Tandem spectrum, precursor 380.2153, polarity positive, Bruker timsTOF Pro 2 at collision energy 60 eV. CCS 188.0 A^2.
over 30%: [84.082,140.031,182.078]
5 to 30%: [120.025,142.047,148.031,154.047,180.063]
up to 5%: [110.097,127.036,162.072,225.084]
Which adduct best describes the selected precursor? [M+H]+. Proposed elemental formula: C20H27F2N3O2. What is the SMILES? O=C(NC1CCN(c2c(F)cccc2F)C1)N1CCCC(OC2CCC2)C1.
